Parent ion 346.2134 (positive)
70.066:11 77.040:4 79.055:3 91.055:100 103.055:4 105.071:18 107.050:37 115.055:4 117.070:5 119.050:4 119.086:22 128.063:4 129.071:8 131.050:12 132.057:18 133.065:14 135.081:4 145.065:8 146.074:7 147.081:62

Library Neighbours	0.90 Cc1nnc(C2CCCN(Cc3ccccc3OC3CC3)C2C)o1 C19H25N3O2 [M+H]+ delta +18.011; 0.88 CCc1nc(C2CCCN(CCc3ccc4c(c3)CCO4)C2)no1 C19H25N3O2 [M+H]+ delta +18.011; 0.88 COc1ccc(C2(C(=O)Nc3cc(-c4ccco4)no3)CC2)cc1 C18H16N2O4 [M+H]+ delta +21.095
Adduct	[M+H]+
Formula	C19H27N3O3
Precursor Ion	C19H28N3O3+
Diagnostic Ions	91.055 = benzyl/tropylium
Groups	amide, lactam, tertiary amine, benzene ring, piperidine, piperazine
Smiles	CCOc1ccccc1C1CCN(CC(=O)N2CCNC(=O)C2)CC1
Instrument	Bruker timsTOF Pro 2
Collision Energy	60 eV
Ccs	193.6
